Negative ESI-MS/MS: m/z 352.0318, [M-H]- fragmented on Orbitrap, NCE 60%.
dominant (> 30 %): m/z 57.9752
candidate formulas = C15H15NO5S2 (-0.2 ppm), C10H14Cl2FN7S (-0.5 ppm), C7H12Cl2F3N7O2 (+2.6 ppm); 63 CHNOPSFCl formulas within 5 ppm
formula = C15H15NO5S2
fragments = 57.9752 CNS-
rdbe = 9
smiles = CCOC(=O)COc1ccc(C=C2SC(=S)NC2=O)cc1OC
name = IMR-1
